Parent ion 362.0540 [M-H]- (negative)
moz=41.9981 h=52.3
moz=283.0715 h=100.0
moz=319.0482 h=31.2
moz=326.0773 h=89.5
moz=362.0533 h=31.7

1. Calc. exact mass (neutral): 363.0622
2. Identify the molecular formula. C16H14ClN3O5
3. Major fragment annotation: 326.0773 C16H12N3O5-, 283.0715 C15H11N2O4-, 41.9981 CNO-
4. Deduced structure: O=C(CCl)NCc1cccc2c1C(=O)N(C1CCC(=O)NC1=O)C2=O
5. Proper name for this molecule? TNF-alpha-IN-1
6. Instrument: Orbitrap ID-X
7. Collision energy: NCE 20
